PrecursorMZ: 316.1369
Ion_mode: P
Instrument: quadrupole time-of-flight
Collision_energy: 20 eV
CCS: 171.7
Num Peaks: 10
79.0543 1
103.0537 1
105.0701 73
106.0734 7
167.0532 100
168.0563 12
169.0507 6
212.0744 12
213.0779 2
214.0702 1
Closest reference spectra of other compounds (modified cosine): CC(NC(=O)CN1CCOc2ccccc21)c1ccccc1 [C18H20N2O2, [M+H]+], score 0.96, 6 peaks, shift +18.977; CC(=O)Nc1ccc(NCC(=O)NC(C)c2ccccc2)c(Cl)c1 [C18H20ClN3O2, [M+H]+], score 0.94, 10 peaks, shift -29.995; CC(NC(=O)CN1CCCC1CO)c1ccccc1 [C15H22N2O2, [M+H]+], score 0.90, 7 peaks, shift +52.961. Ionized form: [M+H]+. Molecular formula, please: C18H21NO2S. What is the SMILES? COc1ccc(SC(C)C(=O)NC(C)c2ccccc2)cc1. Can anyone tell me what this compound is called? 2-[(4-methoxyphenyl)sulfanyl]-N-(1-phenylethyl)propanamide.
